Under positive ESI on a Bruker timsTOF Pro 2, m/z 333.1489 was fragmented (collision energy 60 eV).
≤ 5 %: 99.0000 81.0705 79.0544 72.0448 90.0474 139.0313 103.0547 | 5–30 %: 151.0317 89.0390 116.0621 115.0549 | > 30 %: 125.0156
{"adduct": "[M+H]+", "formula": "C17H21ClN4O", "smiles": "O=C(CCn1cncn1)NCC1(c2cccc(Cl)c2)CCCC1"}
